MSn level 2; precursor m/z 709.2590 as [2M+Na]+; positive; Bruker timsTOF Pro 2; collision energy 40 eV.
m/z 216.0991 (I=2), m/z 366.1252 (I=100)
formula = C18H21N3O2S
smiles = O=C(Nc1nccc2sccc12)C1CCCN1C(=O)C1CCCC1
